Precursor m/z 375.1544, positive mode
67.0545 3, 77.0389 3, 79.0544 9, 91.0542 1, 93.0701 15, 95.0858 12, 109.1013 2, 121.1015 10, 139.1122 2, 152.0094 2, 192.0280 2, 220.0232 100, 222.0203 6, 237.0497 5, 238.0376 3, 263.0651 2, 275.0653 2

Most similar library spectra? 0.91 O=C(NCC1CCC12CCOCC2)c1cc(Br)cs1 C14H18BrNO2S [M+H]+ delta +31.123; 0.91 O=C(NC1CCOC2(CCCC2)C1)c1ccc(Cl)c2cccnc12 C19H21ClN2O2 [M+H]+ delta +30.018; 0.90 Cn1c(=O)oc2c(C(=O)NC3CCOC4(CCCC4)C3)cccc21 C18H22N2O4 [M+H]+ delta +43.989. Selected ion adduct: [M+H]+. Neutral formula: C20H23FN2O2S. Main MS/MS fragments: 237.0497 C11H10FN2OS+; 220.0232 C11H7FNOS+; 121.1015 C9H13+; 95.0858 C7H11+; 93.0701 C7H9+; 79.0544 C6H7+. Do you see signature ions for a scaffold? 77.0389 = phenyl. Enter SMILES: O=C(NC1CCOC2(CCCC2)C1)c1csc(Cc2ccccc2F)n1. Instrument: Bruker timsTOF Pro 2. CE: 40 eV. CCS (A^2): 192.6.
